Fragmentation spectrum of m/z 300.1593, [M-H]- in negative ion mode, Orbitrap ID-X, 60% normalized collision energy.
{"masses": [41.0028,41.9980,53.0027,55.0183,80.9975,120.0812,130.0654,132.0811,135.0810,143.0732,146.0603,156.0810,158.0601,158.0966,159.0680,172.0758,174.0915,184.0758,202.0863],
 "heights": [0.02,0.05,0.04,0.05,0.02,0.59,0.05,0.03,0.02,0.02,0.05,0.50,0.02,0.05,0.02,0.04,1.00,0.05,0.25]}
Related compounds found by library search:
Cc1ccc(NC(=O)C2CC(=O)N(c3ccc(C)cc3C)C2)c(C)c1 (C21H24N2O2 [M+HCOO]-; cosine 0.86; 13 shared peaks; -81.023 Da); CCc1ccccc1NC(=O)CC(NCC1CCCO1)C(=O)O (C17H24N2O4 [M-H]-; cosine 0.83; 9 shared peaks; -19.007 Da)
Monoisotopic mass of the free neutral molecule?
301.1678
Give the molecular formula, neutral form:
C18H23NO3
What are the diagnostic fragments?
41.9980 = cyanate
List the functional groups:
lactone; amide; benzene ring
Give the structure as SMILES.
Cc1ccc(C)c(NC(=O)C2CC(=O)OC23CCCCC3)c1
